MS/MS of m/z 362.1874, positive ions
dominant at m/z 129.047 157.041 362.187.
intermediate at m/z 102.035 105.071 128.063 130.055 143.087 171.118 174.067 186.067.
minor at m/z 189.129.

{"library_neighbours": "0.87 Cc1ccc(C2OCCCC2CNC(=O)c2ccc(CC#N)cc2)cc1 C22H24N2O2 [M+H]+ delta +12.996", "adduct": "[M+H]+", "formula": "C22H23N3O2", "smiles": "Cc1ccc(C2OCCCC2CNC(=O)c2ccnc3ccncc23)cc1", "instrument": "Bruker timsTOF Pro 2", "collision_energy": "stepped 20/40/60 eV", "ccs": "187.9"}
